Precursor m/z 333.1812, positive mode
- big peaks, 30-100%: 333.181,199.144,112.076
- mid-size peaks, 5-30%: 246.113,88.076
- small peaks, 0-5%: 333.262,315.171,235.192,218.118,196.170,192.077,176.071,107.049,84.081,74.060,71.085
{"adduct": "[M+H]+", "formula": "C18H24N2O4", "fragments": "246.113 C14H16NO3+, 199.144 C10H19N2O2+, 176.071 C10H10NO2+, 112.076 C6H10NO+, 88.076 C4H10NO+", "smiles": "C(=O)(Cc1cccc(O)c1)N1CCC(C(=O)N2CCOCC2)CC1", "instrument": "Orbitrap ID-X", "collision_energy": "20% (normalized)"}
